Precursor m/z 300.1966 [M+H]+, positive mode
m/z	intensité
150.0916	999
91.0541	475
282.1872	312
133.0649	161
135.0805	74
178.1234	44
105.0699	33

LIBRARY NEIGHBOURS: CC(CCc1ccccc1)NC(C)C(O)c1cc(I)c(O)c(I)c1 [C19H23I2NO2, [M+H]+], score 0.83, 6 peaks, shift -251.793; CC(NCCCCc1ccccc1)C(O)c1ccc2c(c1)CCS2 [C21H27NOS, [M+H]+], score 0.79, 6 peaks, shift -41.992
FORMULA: C19H25NO2
PRECURSOR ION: C19H26NO2+
NAME: Lopac-N-153
SMILES: CC(CCc1ccccc1)NC(C)C(O)c1ccc(O)cc1
INSTRUMENT: Orbitrap ID-X
COLLISION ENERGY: NCE 30
